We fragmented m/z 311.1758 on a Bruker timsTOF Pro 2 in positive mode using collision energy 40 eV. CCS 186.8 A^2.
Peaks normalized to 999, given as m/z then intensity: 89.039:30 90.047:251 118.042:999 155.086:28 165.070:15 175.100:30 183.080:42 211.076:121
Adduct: [M+H]+
Precursor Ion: C19H23N2O2+
Fragments: 211.076 C14H11O2+, 183.080 C13H11O+, 118.042 C8H6O+, 90.047 C7H6+
Formula: C19H22N2O2
Rdbe: 10
Groups: amide, secondary amine, benzene ring
Smiles: O=C(c1ccc(COc2ccccc2)cc1)N1CCCNCC1
